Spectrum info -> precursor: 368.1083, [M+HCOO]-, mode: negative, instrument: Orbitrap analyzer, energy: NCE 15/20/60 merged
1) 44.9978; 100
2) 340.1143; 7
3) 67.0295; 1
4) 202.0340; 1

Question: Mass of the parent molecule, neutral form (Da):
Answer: 323.1106
Question: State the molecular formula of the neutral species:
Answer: C13H12F3N7
Question: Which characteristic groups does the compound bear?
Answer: imidazole; trifluoromethyl
Question: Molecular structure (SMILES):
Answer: FC(F)(F)c1nnc2ccc(N3CC(Cn4ccnc4)C3)nn12
